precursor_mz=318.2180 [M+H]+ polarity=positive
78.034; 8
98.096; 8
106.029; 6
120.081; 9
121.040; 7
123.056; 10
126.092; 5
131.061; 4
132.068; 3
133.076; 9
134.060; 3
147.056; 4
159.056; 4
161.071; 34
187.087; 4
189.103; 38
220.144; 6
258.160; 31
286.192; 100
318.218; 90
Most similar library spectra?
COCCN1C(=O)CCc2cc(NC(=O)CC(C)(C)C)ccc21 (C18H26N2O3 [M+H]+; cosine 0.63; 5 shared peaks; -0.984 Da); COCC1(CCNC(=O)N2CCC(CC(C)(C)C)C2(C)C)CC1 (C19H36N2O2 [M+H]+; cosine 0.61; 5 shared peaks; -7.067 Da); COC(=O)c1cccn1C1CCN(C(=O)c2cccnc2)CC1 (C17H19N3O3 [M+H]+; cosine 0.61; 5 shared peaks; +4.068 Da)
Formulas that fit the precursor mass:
C11H27N9S (-0.9 ppm), C18H27N3O2 (+1.2 ppm), C13H27F4N3O (+5.4 ppm), C14H23N9 (+9.7 ppm); 12 CHNOPSFCl formulas within 10 ppm
Give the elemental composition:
C18H27N3O2
Major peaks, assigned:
286.192 C17H24N3O+, 258.160 C15H20N3O+, 189.103 C11H13N2O+, 161.071 C9H9N2O+, 133.076 C8H9N2+, 123.056 C6H7N2O+, 98.096 C6H12N+, 78.034 C5H4N+
Structure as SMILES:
COC1(CNc2ccc(C(=O)N3CCC(C)CC3)cn2)CCC1
MS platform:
Bruker timsTOF Pro 2
Energy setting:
20/40/60 eV combined
CCS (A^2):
185.6
